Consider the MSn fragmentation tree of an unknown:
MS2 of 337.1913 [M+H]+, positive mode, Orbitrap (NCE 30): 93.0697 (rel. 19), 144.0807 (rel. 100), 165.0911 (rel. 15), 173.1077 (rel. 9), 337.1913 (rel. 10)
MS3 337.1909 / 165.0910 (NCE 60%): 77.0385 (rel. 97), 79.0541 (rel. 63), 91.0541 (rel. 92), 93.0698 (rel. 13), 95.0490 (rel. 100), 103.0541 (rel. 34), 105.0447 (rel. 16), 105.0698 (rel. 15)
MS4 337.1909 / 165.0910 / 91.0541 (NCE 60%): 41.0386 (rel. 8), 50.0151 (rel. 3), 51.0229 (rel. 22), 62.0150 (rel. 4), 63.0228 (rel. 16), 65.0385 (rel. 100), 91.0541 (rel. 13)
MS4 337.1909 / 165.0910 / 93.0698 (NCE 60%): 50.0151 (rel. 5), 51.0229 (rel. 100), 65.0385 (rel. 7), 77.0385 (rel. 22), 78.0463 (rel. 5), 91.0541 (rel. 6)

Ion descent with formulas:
C21H25N2O2+, minus C11H12N2 gives C10H13O2+, minus C3H6O2 gives C7H7+
C21H25N2O2+, minus C11H12N2 gives C10H13O2+, minus C3H4O2 gives C7H9+
Elemental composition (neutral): C21H24N2O2
Structural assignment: CCC1=CC2CN3CCc4c([nH]c5ccccc45)C(C(=O)OC)(C2)C13
Compound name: Catharanthine
